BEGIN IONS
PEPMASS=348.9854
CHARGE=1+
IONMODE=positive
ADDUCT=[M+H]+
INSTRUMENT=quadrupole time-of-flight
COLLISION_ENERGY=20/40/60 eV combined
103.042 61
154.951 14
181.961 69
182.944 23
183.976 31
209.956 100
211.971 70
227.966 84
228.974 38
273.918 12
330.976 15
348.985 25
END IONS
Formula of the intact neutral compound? C11H13BrN2O4S
Note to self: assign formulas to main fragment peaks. 227.966 C8H7BrNO2+; 211.971 C8H7BrNO+; 209.956 C8H5BrNO+; 181.961 C7H5BrN+; 103.042 C7H5N+
What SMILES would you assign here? Cc1c(Br)cc(NS(=O)(=O)N2CCC2)cc1C(=O)O
